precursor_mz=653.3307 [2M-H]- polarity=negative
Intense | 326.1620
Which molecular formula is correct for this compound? C17H21N5O2
Which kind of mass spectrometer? Bruker timsTOF Pro 2
Energy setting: 40 eV
CCS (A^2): 251.9
